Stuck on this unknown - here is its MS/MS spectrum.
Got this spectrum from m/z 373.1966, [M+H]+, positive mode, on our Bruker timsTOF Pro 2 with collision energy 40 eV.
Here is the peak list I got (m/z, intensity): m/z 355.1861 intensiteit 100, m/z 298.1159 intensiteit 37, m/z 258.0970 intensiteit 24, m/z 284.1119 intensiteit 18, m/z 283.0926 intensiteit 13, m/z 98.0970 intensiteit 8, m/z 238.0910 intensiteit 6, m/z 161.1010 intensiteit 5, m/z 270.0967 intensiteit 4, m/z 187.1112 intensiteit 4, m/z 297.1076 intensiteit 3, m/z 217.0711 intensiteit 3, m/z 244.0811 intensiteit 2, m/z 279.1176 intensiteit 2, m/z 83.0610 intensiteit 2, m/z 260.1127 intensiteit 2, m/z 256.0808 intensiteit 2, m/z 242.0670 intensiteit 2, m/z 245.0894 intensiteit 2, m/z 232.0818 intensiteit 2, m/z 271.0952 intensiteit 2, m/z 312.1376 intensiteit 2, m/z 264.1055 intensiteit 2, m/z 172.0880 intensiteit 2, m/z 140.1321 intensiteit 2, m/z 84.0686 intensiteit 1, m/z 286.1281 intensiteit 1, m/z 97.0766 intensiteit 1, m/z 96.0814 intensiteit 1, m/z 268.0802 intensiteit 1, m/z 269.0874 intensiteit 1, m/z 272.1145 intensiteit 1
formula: C16H23F3N6O
groups: alcohol; tertiary amine; aniline nitrogen; piperazine; trifluoromethyl
smiles: C1CN(CC(C)(C)O)CCN1c1nn2c(C(F)(F)F)nnc2c(C)c1C
